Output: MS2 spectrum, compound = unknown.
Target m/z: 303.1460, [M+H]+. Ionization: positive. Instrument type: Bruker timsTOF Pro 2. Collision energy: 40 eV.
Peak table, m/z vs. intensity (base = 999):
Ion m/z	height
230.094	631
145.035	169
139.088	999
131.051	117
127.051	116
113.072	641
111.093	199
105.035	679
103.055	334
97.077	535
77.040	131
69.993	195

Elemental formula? C15H18N4O3
Canonical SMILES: CN1CCN(C(=O)c2nnc(-c3ccccc3)o2)CC1CO
